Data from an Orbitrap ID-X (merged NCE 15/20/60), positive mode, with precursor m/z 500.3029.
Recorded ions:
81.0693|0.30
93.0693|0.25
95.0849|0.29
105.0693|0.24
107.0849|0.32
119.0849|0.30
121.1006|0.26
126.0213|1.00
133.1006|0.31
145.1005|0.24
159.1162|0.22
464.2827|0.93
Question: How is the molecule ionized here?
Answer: [M+H]+
Question: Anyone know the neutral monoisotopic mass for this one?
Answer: 499.2968
Question: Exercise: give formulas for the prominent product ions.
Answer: 464.2827 C26H42NO4S+; 126.0213 C2H8NO3S+; 107.0849 C8H11+
Question: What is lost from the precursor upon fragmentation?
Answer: H4O2 (two waters) to 464.2827
Question: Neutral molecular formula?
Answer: C26H45NO6S
Question: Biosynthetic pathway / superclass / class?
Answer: Terpenoids > Steroids > Cholane steroids
Question: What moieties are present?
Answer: amide, alcohol, sulfonic acid, steroid-type tetracycle
Question: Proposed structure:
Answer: C(C)(CCC(=O)NCCS(=O)(=O)O)C1CCC2C3C(O)CC4CC(O)CCC4(C)C3CCC12C
